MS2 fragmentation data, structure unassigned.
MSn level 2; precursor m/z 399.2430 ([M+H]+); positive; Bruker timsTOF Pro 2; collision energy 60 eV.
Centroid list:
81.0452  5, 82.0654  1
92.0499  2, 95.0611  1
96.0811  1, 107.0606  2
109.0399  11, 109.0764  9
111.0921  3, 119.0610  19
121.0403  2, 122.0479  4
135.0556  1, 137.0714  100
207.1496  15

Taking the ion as [M+H]+, the neutral mass is 399.2430 - 1.0073 = 398.2357 Da.
formula_candidates=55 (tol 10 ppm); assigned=C19H34N4O3S; error=+1.4 ppm; rdbe=5
Assign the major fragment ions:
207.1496 C12H19N2O+, loss of C7H16N2O2S
137.0714 C7H9N2O+, loss of C12H26N2O2S
119.0610 C7H7N2+, loss of C12H28N2O3S
109.0764 C6H9N2+, loss of C13H26N2O3S
Interpreted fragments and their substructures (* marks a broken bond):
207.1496 *C(=O)c1cnn(CCC(C)C)c1C(C)C
137.0714 *C(=O)c1cnn(*)c1C(C)C
119.0610 *Cn1ncc(*)c1C(C)C
109.0764 *c1cnn(*)c1C(C)C
Verdict: N-[(1-methanesulfonylpiperidin-4-yl)methyl]-1-(3-methylbutyl)-5-(propan-2-yl)-1H-pyrazole-4-carboxamide, formula C19H34N4O3S, SMILES CC(C)CCn1ncc(C(=O)NCC2CCN(S(C)(=O)=O)CC2)c1C(C)C.
